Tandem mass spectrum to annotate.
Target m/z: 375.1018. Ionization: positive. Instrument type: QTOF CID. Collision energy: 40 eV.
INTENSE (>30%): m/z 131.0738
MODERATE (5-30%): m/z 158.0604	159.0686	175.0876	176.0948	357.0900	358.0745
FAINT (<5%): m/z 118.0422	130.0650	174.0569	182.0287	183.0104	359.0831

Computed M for [M+H]+: 375.1018 - 1.0073 = 374.0945
Elemental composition C18H18N2O5S (+2.4 ppm, RDBE 11), picked from 145 formulas within 10 ppm.
Major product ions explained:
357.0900 C18H17N2O4S+, loss of water (H2O)
176.0948 C10H12N2O+, loss of C8H7O4S
175.0876 C10H11N2O+, loss of C8H8O4S
159.0686 C10H9NO+, loss of C8H10NO4S
131.0738 C9H9N+, loss of C9H10NO5S
Result: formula C18H18N2O5S, SMILES Cc1ccc(S(=O)(=O)N2CCCc3cc(C(N)=O)ccc32)cc1C(=O)O
